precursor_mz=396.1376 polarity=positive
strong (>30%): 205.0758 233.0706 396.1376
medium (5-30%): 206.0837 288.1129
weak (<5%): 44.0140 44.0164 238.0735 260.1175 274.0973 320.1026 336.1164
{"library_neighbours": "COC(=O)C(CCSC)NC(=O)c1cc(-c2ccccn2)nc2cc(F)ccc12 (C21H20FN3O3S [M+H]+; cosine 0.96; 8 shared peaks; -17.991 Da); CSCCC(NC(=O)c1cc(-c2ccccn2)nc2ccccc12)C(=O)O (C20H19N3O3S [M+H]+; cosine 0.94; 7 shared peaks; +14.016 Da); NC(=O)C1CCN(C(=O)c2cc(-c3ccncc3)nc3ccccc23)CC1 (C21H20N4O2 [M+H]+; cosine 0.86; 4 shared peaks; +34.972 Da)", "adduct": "[M+H]+", "candidate_formulas": "C21H21N3O3S (-0.1 ppm), C10H26FN5O6S2 (-1.3 ppm), C19H23FNO5P (+1.4 ppm), C14H21N9OS2 (-1.8 ppm); 69 CHNOPSFCl formulas within 5 ppm", "formula": "C21H21N3O3S", "fragments": "288.1129 C18H14N3O+; 233.0706 C15H9N2O+; 205.0758 C14H9N2+", "smiles": "COC(=O)C(CCSC)NC(=O)c1cc(-c2ccccn2)nc2ccccc12", "instrument": "Orbitrap ID-X", "collision_energy": "merged NCE 20/45/60"}
